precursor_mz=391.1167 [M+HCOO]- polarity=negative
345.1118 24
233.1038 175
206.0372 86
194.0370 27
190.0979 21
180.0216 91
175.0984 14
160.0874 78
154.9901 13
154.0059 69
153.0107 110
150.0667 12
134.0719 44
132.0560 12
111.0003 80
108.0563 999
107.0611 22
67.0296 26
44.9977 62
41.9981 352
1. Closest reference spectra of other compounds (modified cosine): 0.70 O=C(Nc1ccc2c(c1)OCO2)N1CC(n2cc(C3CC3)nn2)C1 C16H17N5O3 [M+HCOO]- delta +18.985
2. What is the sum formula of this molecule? C17H19ClN4O2
3. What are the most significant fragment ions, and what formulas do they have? 233.1038 C11H13N4O2-, 180.0216 C9H7ClNO-, 153.0107 C8H6ClO-, 108.0563 C5H6N3-, 41.9981 CNO-
4. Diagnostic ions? 41.9981 = cyanate
5. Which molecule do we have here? 4-chloro-N-[(3S,4S)-3-[(2-methylpyrimidin-4-yl)amino]oxan-4-yl]benzamide
6. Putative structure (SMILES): n1c(NC2COCCC2NC(=O)c2ccc(Cl)cc2)ccnc1C
7. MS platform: Orbitrap ID-X
8. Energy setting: NCE 60
